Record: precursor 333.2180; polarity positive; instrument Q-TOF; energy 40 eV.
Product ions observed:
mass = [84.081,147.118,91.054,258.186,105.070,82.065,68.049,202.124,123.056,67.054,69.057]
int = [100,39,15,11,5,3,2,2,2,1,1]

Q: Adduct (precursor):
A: [M+H]+
Q: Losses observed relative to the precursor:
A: C2H5NO2 (glycine) to 258.186
Q: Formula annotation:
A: C19H28N2O3
Q: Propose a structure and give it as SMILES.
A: C(=O)(Cc1ccc(CCCC)cc1)N1CCC(C)(NCC(=O)O)C1
